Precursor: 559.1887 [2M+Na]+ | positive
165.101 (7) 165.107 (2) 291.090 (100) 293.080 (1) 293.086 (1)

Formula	C11H16N4O2S
Name	4-ethyl-3-oxo-N-(1,3-thiazol-2-yl)-1,4-diazepane-1-carboxamide
Smiles	s1ccnc1NC(=O)N1CCCN(CC)C(=O)C1
Instrument	Bruker timsTOF Pro 2
Collision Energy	20 eV
Ccs	225.9
